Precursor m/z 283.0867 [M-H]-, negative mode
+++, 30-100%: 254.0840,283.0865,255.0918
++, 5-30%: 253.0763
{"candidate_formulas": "C10H18ClFN2O4 (+0.2 ppm), C19H12N2O (-3.5 ppm), C10H20O7S (+3.5 ppm); 16 CHNOPSFCl formulas within 5 ppm", "formula": "C19H12N2O", "precursor_ion": "C19H11N2O-", "fragments": "255.0918 C18H11N2-, 254.0840 C18H10N2-, 253.0763 C18H9N2-", "smiles": "O=Cc1c2[nH]c3ccccc3c2cc2[nH]c3ccccc3c12", "name": "FICZ", "instrument": "Orbitrap ID-X, MSn scans merged into one pseudo-MS2", "collision_energy": "NCE 20/40/45/60 merged"}
